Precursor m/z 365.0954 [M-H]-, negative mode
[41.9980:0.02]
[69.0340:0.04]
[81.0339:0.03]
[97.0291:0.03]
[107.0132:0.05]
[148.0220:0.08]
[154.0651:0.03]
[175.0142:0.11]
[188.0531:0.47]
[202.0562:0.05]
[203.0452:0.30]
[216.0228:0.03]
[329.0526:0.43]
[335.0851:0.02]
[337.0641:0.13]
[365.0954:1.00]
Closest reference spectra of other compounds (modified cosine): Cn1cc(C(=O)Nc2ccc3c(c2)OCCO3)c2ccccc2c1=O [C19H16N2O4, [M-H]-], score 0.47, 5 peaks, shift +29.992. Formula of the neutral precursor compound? C20H18N2O3S. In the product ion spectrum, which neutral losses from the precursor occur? C2H4 (ethylene) to 337.0641. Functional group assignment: amide, benzene ring, thiazole. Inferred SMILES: Cc1ccc(-c2csc(NC(=O)c3ccc4c(c3)OCCO4)n2)c(C)c1. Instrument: Orbitrap ID-X. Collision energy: stepped or merged NCE 20/45/60.
